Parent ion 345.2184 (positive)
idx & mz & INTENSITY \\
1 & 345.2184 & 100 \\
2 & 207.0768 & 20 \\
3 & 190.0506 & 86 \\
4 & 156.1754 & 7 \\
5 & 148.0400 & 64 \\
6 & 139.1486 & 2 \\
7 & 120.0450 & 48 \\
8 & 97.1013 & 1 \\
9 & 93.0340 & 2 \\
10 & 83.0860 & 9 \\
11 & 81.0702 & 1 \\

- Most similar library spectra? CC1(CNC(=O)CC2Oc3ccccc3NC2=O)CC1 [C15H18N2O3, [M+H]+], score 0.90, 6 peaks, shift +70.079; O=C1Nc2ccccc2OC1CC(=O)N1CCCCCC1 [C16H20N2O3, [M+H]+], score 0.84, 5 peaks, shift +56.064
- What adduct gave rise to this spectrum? [M+H]+
- Possible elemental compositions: C20H28N2O3 (+3.3 ppm), C18H25FN6 (-3.9 ppm), C15H28F4N2O2 (+7.1 ppm), C13H25FN8O2 (+7.8 ppm), C17H30ClFN4 (-9.2 ppm); 26 CHNOPSFCl formulas within 10 ppm
- Top-ranked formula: C20H28N2O3
- Determine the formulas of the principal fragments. 207.0768 C10H11N2O3+, 190.0506 C10H8NO3+, 156.1754 C10H22N+, 148.0400 C8H6NO2+, 120.0450 C7H6NO+, 83.0860 C6H11+
- Count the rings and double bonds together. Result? 8
- Annotation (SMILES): O=C(CC1Oc2ccccc2NC1=O)NC1CCCCC1C(C)(C)C
- Instrument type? Bruker timsTOF Pro 2
- CE: 20/40/60 eV combined
- CCS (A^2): 186.2
